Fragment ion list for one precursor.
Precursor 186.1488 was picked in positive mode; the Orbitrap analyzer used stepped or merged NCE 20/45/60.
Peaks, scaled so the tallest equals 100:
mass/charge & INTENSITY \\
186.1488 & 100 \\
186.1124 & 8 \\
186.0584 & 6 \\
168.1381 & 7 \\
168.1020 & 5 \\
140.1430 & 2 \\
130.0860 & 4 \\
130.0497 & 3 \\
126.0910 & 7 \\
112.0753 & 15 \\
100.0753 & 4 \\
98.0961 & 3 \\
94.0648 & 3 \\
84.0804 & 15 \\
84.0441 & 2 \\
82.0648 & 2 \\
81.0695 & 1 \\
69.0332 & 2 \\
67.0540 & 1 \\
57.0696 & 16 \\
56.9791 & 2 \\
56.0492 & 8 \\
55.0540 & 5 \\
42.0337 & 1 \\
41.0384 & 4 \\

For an [M+H]+ ion, the uncharged species has mass 186.1488 - 1.0073 = 185.1415 Da.
The 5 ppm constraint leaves C10H19NO2 alone (-0.3 ppm, RDBE 2).
Key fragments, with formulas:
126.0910 C7H12NO+, loss of C3H8O
112.0753 C6H10NO+, loss of C4H10O
84.0804 C5H10N+, loss of C5H10O2; tetrahydropyridinium (piperidine type)
57.0696 C4H9+, loss of C6H11NO2; butyl cation
56.0492 C3H6N+, loss of C7H14O2
Cleaved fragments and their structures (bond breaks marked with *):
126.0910 *CN1CCC(C(*)=O)CC1
112.0753 *C(=O)C1CCN(*)CC1
57.0696 *CC(C)C
Taken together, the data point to CC(C)CN1CCC(C(=O)O)CC1 (C10H19NO2).
